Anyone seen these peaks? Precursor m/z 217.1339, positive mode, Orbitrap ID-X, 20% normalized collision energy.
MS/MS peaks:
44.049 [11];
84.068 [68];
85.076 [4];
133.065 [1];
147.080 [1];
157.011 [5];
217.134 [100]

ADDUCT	[M+H]+
CANDIDATE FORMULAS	C13H16N2O (+1.7 ppm), C10H17FN2O2 (-3.6 ppm)
FORMULA	C13H16N2O
RDBE	7
SMILES	c1ccc(C2CC2)c(OCC2=NCCN2)c1
NAME	cirazoline
